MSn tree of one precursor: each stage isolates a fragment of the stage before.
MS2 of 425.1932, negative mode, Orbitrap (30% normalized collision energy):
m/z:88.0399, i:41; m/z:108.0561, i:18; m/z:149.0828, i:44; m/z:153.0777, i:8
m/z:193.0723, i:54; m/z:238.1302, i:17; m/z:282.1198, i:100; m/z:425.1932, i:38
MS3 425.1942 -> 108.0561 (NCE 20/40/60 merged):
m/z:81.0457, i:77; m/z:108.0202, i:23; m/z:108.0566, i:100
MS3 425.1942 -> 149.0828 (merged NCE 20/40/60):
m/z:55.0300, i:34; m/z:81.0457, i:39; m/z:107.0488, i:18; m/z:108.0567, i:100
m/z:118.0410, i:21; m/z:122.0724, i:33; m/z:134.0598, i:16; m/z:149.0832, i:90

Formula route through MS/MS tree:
C21H25N6O4- -(C16H19N3O4)-> C5H6N3-
C21H25N6O4- -(C14H16N2O4)-> C7H9N4-
Adduct: [M-H]-
Formula: C21H26N6O4
Smiles: C(=O)(O)C(C)NC(=O)C(Cc1c(C)[nH]c2ccccc12)NC(=O)C(N)Cc1cnc[nH]1
Name: His-[D-2-ME-Trp]-Ala
